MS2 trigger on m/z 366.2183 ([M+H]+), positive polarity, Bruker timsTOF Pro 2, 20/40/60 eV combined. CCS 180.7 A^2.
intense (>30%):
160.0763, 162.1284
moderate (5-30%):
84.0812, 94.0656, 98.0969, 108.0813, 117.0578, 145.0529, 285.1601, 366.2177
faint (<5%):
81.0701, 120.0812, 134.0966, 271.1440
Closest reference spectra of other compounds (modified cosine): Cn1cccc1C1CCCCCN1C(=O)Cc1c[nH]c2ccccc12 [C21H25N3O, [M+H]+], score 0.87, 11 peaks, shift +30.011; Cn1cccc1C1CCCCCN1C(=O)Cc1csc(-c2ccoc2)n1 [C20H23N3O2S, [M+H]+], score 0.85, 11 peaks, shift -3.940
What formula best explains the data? C22H27N3O2
Write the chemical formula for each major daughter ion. 285.1601 C17H21N2O2+; 162.1284 C11H16N+; 160.0763 C10H10NO+; 145.0529 C9H7NO+; 117.0578 C8H7N+; 108.0813 C7H10N+; 98.0969 C6H12N+; 94.0656 C6H8N+
Assigned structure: COc1ccc2[nH]cc(CC(=O)N3CCCCCC3c3cccn3C)c2c1
